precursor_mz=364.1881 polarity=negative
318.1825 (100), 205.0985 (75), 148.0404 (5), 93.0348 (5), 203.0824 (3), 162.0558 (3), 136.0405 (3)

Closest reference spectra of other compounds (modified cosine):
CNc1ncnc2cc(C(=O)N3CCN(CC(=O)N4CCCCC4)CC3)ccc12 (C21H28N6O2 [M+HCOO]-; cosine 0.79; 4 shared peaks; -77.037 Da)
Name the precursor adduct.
[M+HCOO]-
Candidate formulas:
C17H25N3O3 (+1.0 ppm), C12H26ClN7O (+3.6 ppm), C10H22FN9O2 (+5.8 ppm), C13H21N9O (+9.4 ppm); 16 CHNOPSFCl formulas within 10 ppm
Proposed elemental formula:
C17H25N3O3
Assigned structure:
N1(C(=O)NCC(C)(C)C)CCN(C(=O)c2cccc(O)c2)CC1
Which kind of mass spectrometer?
Bruker timsTOF Pro 2
CE:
stepped 20/40/60 eV
Collision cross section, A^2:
188.2
